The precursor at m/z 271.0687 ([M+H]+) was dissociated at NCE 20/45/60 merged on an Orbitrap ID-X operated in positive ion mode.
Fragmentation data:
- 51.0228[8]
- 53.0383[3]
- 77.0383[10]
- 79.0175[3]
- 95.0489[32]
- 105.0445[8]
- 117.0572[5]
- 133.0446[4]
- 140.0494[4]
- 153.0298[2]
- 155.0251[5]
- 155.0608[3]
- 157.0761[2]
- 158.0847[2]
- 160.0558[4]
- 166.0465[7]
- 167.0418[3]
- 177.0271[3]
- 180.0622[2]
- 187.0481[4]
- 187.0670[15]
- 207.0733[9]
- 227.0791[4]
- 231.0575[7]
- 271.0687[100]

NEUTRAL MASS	270.0616
PRECURSOR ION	C12H10F3N2O2+
FORMULA	C12H9F3N2O2
GROUPS	carboxylic acid, benzene ring, pyrazole, trifluoromethyl
SMILES	Cc1nn(-c2ccccc2)c(C(F)(F)F)c1C(=O)O
